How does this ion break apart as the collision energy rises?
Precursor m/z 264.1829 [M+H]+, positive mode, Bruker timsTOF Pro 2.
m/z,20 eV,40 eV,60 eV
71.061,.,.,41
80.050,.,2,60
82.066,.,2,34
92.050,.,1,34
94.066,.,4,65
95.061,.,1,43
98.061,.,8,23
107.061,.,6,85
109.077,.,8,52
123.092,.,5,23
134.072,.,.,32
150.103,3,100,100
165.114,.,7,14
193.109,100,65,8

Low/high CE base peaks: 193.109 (C9H13N4O+) / 150.103 (C8H12N3+).
Which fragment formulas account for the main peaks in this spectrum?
193.109 C9H13N4O+, 165.114 C8H13N4+, 150.103 C8H12N3+, 134.072 C7H8N3+, 109.077 C6H9N2+, 107.061 C6H7N2+, 98.061 C5H8NO+, 95.061 C5H7N2+
What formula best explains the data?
C13H21N5O
Can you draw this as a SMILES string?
Cc1cc(CNC(=O)N2CCCC2)nc(N(C)C)n1
Which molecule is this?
N-{[2-(dimethylamino)-6-methylpyrimidin-4-yl]methyl}pyrrolidine-1-carboxamide
